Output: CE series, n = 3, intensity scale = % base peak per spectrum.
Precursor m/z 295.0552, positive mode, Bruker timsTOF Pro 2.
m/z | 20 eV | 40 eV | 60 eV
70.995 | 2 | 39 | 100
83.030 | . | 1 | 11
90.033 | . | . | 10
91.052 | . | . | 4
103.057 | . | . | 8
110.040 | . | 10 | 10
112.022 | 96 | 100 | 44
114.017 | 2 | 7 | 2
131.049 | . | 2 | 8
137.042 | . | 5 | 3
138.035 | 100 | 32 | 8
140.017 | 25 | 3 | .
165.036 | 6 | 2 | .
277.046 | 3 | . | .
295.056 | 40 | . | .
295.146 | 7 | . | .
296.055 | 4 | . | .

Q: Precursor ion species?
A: [M+H]+
Q: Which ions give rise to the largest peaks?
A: 140.017 C6H6NOS+, 138.035 C7H5FNO+, 112.022 C5H6NS+, 110.040 C6H5FN+
Q: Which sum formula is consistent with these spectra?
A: C13H11FN2O3S
Q: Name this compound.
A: 2-fluoro-4-[2-(2-methyl-1,3-thiazol-4-yl)acetamido]benzoic acid
Q: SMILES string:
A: Cc1nc(CC(=O)Nc2ccc(C(=O)O)c(F)c2)cs1
